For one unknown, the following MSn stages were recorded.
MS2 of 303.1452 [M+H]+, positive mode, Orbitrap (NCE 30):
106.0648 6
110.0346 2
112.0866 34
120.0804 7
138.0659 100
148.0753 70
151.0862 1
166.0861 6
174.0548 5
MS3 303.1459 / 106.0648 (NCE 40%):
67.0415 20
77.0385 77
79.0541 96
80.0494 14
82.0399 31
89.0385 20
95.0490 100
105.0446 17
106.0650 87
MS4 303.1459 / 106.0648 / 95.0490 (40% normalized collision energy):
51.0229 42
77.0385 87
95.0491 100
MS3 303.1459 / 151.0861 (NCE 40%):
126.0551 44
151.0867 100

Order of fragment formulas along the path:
C15H19N4O3+, minus C8H11N3O3 gives C7H8N+
C15H19N4O3+, minus C7H8N2O2 gives C8H11N2O+
Q: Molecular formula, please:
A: C15H18N4O3
Q: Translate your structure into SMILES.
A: CCn1ccc(NC(=O)Nc2cccc(CCC(=O)O)c2)n1
